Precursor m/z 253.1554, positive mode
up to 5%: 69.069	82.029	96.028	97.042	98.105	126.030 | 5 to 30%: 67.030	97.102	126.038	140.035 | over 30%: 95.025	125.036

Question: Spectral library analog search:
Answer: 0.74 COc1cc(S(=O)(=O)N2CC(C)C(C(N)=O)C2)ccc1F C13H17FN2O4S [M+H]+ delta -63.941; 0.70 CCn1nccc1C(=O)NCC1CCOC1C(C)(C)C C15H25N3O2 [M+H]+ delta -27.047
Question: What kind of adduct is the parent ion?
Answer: [M+H]+
Question: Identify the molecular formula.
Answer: C13H20N2O3
Question: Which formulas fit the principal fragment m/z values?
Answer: 125.036 C5H5N2O2+, 97.102 C7H13+, 95.025 C4H3N2O+
Question: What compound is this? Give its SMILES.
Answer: COCc1nocc1C(=O)NC1CCC(C)CC1
Question: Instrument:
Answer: Bruker timsTOF Pro 2
Question: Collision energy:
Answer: 40 eV
Question: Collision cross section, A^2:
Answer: 160.8
